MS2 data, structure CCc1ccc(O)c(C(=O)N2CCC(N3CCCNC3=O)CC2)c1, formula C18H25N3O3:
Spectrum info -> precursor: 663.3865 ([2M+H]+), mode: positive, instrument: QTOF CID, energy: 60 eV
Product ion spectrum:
large (over 30%): 184.1451. medium (5 to 30%): 84.0812 101.0713 149.0604. small (up to 5%): 167.1180.
